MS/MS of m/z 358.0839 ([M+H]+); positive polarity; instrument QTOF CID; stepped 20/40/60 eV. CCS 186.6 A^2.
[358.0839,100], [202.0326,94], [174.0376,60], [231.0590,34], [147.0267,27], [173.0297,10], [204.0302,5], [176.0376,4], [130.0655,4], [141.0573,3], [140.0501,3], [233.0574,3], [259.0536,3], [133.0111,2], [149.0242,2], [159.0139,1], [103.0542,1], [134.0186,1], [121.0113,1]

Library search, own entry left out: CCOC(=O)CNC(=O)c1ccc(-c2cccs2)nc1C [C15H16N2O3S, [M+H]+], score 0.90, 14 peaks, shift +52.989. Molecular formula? C15H14F3N3O2S. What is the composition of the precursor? C15H15F3N3O2S+. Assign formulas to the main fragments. 231.0590 C12H11N2OS+; 202.0326 C11H8NOS+; 174.0376 C10H8NS+; 173.0297 C10H7NS+. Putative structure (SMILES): Cc1nc(-c2cccs2)ccc1C(=O)NCC(=O)NCC(F)(F)F.
